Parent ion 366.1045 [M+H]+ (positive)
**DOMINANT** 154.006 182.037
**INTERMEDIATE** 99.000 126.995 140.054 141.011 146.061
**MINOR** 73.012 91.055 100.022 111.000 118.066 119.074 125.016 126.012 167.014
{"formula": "C17H20ClN3O2S", "precursor_ion": "C17H21ClN3O2S+", "fragments": "182.037 C9H9ClNO+, 154.006 C7H5ClNO+, 140.054 C7H10NS+", "groups": "amide; aniline nitrogen; benzene ring; thiazole; aryl chloride", "smiles": "Cc1cnc(C(C)CNC(=O)CN2CCOc3ccc(Cl)cc32)s1", "instrument": "Bruker timsTOF Pro 2", "collision_energy": "60 eV", "ccs": "176.6"}
